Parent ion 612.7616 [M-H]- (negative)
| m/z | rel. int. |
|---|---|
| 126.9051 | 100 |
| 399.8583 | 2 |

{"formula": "C11H9I3N2O4", "fragments": "126.9051 I-", "rdbe": "7", "smiles": "CNC(=O)c1c(I)c(NC(C)=O)c(I)c(C(=O)O)c1I", "name": "iotalamic acid", "instrument": "Orbitrap ID-X", "collision_energy": "NCE 20%"}
